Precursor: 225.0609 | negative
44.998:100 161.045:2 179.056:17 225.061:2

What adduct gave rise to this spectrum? [M+HCOO]-
Formulas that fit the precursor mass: C5H7F3N4 (+2.3 ppm), C7H13FO2S (+3.7 ppm), C6H12O6 (-3.8 ppm)
Predicted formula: C6H12O6
Which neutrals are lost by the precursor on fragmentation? CH2O2 (formic acid from the adduct) to 179.056
Sum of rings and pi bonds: 1
Identify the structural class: Organic oxygen compounds > Organooxygen compounds > Alcohols and polyols
Assign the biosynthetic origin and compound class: Carbohydrates / Polyols
Compound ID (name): inositol
Give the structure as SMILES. OC1C(O)C(O)C(O)C(O)C1O
Known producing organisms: Glycine max, Pisum sativum, Phaseolus vulgaris, Cornus florida and others
Instrument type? Orbitrap ID-X
Which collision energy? NCE 20%
